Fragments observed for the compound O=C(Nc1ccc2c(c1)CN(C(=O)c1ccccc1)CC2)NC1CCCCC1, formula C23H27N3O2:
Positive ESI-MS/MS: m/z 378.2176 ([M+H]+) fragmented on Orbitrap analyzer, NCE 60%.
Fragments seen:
55.0539=37 (C4H7+) / 83.0850=29 (C6H11+) / 95.0486=87 (C6H7O+) / 105.0329=1000 (C7H5O+) / 201.0657=25 (C11H9N2O2+)
279.1129=68 (C17H15N2O2+)
